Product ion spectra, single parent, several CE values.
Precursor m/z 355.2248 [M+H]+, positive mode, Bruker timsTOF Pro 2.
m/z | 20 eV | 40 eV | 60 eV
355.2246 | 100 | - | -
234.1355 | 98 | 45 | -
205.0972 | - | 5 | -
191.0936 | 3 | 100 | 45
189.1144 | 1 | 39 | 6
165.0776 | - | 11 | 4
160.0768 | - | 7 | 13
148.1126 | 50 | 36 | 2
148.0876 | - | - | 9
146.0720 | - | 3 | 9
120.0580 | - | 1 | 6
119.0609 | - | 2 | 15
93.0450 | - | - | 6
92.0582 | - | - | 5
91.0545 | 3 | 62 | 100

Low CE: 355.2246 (C19H27N6O+) most intense. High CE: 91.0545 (C7H7+) most intense.
What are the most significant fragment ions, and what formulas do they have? 234.1355 C11H16N5O+, 191.0936 C9H11N4O+, 189.1144 C10H13N4+, 165.0776 C7H9N4O+, 148.1126 C10H14N+, 119.0609 C7H7N2+, 91.0545 C7H7+
Which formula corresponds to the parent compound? C19H26N6O
Suggested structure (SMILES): c1(N2CCN(CCN(C)Cc3ccccc3)CC2)cncc(C(N)=O)n1
